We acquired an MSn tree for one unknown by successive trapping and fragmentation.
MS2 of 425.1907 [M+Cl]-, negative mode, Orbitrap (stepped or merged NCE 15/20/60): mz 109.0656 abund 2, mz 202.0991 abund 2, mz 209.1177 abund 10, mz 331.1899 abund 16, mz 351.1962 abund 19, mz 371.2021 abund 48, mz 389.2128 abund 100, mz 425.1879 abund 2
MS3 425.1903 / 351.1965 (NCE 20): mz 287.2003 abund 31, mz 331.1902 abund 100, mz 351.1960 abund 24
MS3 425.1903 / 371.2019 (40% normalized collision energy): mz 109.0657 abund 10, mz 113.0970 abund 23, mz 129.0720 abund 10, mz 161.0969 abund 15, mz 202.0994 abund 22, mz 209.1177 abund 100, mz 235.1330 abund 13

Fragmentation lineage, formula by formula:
C20H32ClF2O5-, minus ClFH4O gives C20H28FO4-
C20H32ClF2O5-, minus ClH3O gives C20H29F2O4-
1. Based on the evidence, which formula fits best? C20H32F2O5
2. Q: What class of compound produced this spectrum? Eicosanoids
3. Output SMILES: CCCCC(F)(F)C1(O)CCC2C(CC(=O)C2CCCCCCC(=O)O)O1
4. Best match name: Lubiprostone
